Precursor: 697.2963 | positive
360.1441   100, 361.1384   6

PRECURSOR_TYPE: [2M+Na]+
Molecular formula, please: C18H19N5O2
In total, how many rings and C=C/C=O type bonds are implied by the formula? 12
Instrument: Bruker timsTOF Pro 2
Collision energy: 20 eV
Collision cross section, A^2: 245.4
